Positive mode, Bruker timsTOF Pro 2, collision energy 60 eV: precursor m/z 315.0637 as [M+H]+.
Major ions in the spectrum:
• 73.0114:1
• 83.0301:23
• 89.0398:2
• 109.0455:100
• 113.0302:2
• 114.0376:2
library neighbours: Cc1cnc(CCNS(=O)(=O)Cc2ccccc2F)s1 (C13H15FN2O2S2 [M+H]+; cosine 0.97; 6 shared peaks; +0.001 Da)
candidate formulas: C13H15FN2O2S2 (+1.7 ppm), C16H6N6O2 (+3.8 ppm), C11H7ClN10 (+6.5 ppm); 78 CHNOPSFCl formulas within 10 ppm
formula: C13H15FN2O2S2
diagnostic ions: 109.0455 = fluorobenzyl
groups: sulfonamide; benzene ring; thiazole; aryl fluoride
smiles: Cc1cnc(CCNS(=O)(=O)Cc2cccc(F)c2)s1
name: 1-(3-fluorophenyl)-N-[2-(5-methyl-1,3-thiazol-2-yl)ethyl]methanesulfonamide
